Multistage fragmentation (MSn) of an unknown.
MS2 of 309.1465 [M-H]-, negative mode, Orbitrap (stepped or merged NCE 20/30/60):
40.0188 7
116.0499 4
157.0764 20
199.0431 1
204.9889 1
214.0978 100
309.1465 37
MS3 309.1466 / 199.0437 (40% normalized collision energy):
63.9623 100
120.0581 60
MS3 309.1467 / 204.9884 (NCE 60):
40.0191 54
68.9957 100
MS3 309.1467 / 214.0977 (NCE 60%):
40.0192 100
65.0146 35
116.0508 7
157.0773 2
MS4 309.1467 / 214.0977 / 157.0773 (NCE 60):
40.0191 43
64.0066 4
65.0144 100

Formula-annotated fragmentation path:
C16H17N6O-, minus C4H5N3 gives C12H12N3O-, minus C2H3NO gives C10H9N2-
Q: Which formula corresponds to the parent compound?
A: C16H18N6O
Q: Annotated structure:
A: Cc1ccc(-c2cc(C(=O)N(C)Cc3n[nH]c(C)n3)[nH]n2)cc1
